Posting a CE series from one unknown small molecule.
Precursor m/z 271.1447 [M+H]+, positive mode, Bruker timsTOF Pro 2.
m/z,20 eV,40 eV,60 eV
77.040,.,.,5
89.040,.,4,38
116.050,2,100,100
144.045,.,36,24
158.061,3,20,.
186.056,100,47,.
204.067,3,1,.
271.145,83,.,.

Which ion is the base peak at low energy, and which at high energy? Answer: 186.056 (C11H8NO2+) and 116.050 (C8H6N+), respectively.
- Which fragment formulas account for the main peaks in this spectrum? 186.056 C11H8NO2+, 158.061 C10H8NO+, 144.045 C9H6NO+, 116.050 C8H6N+
- What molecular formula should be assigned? C16H18N2O2
- Suggested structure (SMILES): Cc1oc(-c2ccccc2)nc1C(=O)N1CCCCC1
- Name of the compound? 1-(5-methyl-2-phenyl-1,3-oxazole-4-carbonyl)piperidine
